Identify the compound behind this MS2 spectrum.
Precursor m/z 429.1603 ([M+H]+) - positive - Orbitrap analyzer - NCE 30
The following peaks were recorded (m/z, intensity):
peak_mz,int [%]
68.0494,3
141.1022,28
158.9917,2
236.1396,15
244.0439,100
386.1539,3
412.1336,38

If [M+H]+ is correct, the neutral compound is 429.1603 - 1.0073 = 428.1530 Da.
Taking C18H25FN4O5S from the 98 candidates at 5 ppm (+0.1 ppm error, RDBE 8).
Formulas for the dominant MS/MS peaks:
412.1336 C18H23FN3O5S+, loss of ammonia (H3N)
244.0439 C10H11FNO3S+, loss of C8H15N3O2
236.1396 C12H18N3O2+, loss of C6H8FNO3S
141.1022 C7H13N2O+, loss of C11H13FN2O4S
68.0494 C4H6N+, loss of C14H20FN3O5S
The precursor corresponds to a C18H25FN4O5S species with structure c1(F)ccc(S(=O)(=O)N2CC(O)CC2C(=O)NCC2CCCN(C(N)=O)C2)cc1.
